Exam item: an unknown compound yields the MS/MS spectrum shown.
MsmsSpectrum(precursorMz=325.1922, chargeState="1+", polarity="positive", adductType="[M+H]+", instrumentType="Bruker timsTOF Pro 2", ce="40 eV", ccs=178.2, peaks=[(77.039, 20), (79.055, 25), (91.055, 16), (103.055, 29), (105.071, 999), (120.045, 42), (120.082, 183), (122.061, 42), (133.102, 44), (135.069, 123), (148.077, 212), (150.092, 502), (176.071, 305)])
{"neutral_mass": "324.1838", "precursor_ion": "C20H25N2O2+", "fragments": "176.071 C10H10NO2+, 150.092 C9H12NO+, 148.077 C9H10NO+, 135.069 C8H9NO+, 133.102 C10H13+, 122.061 C7H8NO+, 120.082 C8H10N+, 105.071 C8H9+", "diagnostic_ions": "77.039 = phenyl", "formula": "C20H24N2O2", "rdbe": "10", "groups": "amide; aniline nitrogen; benzene ring", "smiles": "Cc1ccccc1CC(C)NC(=O)c1ccc2c(c1)N(C)CCO2"}
